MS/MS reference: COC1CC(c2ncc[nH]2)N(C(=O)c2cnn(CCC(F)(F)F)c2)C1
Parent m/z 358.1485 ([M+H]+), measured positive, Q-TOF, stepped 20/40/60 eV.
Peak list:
78.0343 (3, C5H4N+), 95.0242 (29, C4H3N2O+), 95.0607 (2, C5H7N2+), 119.0610 (69), 191.0436 (100, C7H6F3N2O+), 232.0703 (3, C9H9F3N3O+), 264.0964 (7, C10H13F3N3O2+), 358.1492 (86, C15H19F3N5O2+)
